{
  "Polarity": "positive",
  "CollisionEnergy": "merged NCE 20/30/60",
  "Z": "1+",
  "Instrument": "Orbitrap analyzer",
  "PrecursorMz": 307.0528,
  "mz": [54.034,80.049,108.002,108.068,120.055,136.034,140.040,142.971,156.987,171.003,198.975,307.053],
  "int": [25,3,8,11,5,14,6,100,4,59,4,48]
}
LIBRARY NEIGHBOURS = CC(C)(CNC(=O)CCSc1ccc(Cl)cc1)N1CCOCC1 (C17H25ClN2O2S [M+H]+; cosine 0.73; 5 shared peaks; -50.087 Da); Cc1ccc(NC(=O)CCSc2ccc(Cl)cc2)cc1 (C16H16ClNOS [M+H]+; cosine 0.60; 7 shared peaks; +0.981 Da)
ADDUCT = [M+H]+
NEUTRAL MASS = 306.0454
CANDIDATE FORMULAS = C6H10ClF3N6O3 (+0.1 ppm), C12H11ClN6S (+0.3 ppm), C7H14ClF2N4O3P (-1.6 ppm), C15H4F2N6 (-3.4 ppm), C10H15F4O2PS (-3.7 ppm); 40 CHNOPSFCl formulas within 5 ppm
FORMULA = C12H11ClN6S
PRECURSOR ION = C12H12ClN6S+
SMILES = Clc1ccc(SCCNc2ccc3nnnn3n2)cc1
